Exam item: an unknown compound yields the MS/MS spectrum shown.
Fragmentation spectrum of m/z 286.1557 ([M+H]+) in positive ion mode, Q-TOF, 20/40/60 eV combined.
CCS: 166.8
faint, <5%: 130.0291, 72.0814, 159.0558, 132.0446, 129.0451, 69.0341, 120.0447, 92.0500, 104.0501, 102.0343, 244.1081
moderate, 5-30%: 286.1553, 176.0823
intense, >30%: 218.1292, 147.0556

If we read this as [M+H]+, the neutral should be 286.1557 - 1.0073 = 285.1484 Da.
10 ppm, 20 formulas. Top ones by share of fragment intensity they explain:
C13H20FN3O3 -1.6 ppm, 6%
C7H21FN7O2P +2.1 ppm, 93%
C16H19N3O2 +2.4 ppm, 100%
C11H20ClN7 +5.4 ppm, 69%
C9H16FN9O +7.9 ppm, 94%
Highest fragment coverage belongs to C16H19N3O2, which deviates by +2.4 ppm and has RDBE 9.
Diagnostic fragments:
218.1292 C12H16N3O+, loss of C4H4O
176.0823 C9H10N3O+, loss of C7H10O
147.0556 C8H7N2O+, loss of C8H13NO
130.0291 C8H4NO+, loss of C8H16N2O
72.0814 C4H10N+, loss of C12H10N2O2
Substructures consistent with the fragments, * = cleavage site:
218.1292 *N(Cc1nc2ccccc2c(=O)[nH]1)C(C)C
176.0823 *N(*)Cc1nc2ccccc2c(=O)[nH]1
147.0556 *c1nc2ccccc2c(=O)[nH]1
72.0814 *CN(*)C(C)C
The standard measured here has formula C16H19N3O2 and structure CC(C)N(Cc1nc2ccccc2c(=O)[nH]1)C(=O)C1CC1.
